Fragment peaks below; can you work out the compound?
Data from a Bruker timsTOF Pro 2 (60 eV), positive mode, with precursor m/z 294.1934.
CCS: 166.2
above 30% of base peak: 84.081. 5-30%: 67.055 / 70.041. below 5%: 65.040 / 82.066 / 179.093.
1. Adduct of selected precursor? [M+H]+
2. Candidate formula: C14H23N5O2
3. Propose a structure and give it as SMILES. COCC(NC(=O)N1CCCC(n2cncn2)C1)C1CC1
